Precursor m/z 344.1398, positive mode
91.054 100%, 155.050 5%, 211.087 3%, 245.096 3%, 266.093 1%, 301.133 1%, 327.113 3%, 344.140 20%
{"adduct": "[M+H]+", "candidate_formulas": "C21H17N3O2 (+1.3 ppm), C10H19F6N3O3 (-1.6 ppm), C18H18F5N (-10.0 ppm); 59 CHNOPSFCl formulas within 10 ppm", "formula": "C21H17N3O2", "fragments": "327.113 C21H15N2O2+, 91.054 C7H7+", "diagnostic_ions": "91.054 = benzyl/tropylium", "groups": "amide; benzene ring", "smiles": "O=C(Cc1noc(-c2cccc3ccccc23)n1)NCc1ccccc1", "instrument": "Bruker timsTOF Pro 2", "collision_energy": "20 eV", "ccs": "188.2"}
